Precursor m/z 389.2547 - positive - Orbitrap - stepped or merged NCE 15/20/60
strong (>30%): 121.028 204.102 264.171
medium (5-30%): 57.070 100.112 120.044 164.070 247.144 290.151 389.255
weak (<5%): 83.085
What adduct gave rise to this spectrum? [M+H]+. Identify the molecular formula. C21H32N4O3. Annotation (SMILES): CC(C)(C)C(=O)Nc1ccc(C(=O)NCCNC(=O)NC2CCCCC2)cc1.
